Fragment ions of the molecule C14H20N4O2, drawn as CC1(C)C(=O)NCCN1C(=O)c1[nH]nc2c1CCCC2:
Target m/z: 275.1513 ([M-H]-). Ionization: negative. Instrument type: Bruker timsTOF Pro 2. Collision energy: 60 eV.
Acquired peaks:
67.0307 [42]
91.0313 [59]
93.0482 [83]
118.0404 [455]
119.0383 [33]
121.0771 [570]
137.0403 [20]
146.0721 [1000]
149.0735 [40]
231.1246 [59]
241.1100 [32]
CCS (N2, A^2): 169.6
